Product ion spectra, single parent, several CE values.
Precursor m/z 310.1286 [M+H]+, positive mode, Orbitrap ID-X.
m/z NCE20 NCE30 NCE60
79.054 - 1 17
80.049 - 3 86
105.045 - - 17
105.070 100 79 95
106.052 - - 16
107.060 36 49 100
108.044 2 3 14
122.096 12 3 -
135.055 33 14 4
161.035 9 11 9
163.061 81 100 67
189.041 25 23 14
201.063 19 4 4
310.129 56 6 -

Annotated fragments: 201.063 C9H7N5O+; 189.041 C8H5N4O2+; 163.061 C7H7N4O+; 122.096 C8H12N+; 105.070 C8H9+; 79.054 C6H7+. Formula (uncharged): C16H15N5O2. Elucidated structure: O=C(NCCc1ccccc1)Nc1ccc2[nH]nnc(=O)c2c1.
